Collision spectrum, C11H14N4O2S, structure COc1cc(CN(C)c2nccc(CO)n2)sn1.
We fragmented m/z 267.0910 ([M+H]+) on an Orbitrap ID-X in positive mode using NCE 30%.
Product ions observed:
[
m=128.016 h=100 [C5H6NOS+]
m=140.082 h=19 [C6H10N3O+]
m=219.088 h=7
m=152.082 h=7 [C7H10N3O+]
m=267.091 h=7 [C11H15N4O2S+]
m=201.077 h=6
m=85.010 h=4
m=138.066 h=4 [C6H8N3O+]
m=234.111 h=3
]
